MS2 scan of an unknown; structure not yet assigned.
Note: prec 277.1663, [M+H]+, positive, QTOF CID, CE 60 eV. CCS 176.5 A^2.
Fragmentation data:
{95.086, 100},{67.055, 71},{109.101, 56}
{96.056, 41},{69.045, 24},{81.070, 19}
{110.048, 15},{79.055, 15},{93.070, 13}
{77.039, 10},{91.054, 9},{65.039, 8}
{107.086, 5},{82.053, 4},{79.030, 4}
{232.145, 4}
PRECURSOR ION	C14H21N4O2+
FRAGMENTS	109.101 C8H13+; 96.056 C4H6N3+; 95.086 C7H11+; 69.045 C3H5N2+; 67.055 C5H7+
FORMULA	C14H20N4O2
SMILES	NC(=O)Cn1cc(NC(=O)CC2CC3CCC2C3)cn1
